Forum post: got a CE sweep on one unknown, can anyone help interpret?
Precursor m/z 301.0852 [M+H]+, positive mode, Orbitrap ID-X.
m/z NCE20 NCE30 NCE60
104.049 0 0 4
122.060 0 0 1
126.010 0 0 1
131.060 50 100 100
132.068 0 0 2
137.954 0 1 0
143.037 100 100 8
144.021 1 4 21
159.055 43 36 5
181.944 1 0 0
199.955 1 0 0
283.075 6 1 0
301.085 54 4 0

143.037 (C6H8ClN2+) dominates at low energy and 131.060 (C8H7N2+) at high energy.
1. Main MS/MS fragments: 159.055 C9H7N2O+; 143.037 C6H8ClN2+; 131.060 C8H7N2+
2. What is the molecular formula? C15H13ClN4O
3. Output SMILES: [nH]1cc(CC(=O)NCc2cc(Cl)ccn2)c2cccnc12
